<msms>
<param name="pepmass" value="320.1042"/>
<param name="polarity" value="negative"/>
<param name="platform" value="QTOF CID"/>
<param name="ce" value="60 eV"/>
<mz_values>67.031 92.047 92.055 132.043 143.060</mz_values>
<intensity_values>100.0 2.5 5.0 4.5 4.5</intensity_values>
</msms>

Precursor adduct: [M-H]-. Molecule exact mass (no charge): 321.1113. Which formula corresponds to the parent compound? C18H15N3O3. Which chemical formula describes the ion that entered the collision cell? C18H14N3O3-. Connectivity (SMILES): O=C(O)c1cccc(CNC(=O)c2cccc(-n3ccnc3)c2)c1.
